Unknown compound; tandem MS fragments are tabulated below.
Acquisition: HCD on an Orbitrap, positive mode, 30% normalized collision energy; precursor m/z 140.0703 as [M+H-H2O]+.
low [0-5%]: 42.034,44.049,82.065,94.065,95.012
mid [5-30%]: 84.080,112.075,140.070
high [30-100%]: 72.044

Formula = C7H11NO3
Smiles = CN(C)C(=O)C1CC1C(=O)O
